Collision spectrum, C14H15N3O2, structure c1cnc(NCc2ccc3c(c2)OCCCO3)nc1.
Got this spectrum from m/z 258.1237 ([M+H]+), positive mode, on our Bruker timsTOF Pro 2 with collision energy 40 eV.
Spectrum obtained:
# high (over 30%)
108.056 135.045 163.076
# mid (5 to 30%)
77.039 79.029 79.054 81.045 91.055 105.034 107.050 117.070 123.044
CCS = 157.7
